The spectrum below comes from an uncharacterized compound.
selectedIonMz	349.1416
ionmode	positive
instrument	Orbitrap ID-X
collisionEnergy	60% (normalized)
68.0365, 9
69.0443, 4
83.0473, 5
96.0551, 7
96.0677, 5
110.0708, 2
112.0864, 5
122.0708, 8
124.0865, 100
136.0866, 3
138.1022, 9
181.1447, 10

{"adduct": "[M+H]+", "formula": "C17H21ClN4O2", "smiles": "CCn1ccnc1N1CCN(C(=O)COc2ccc(Cl)cc2)CC1"}
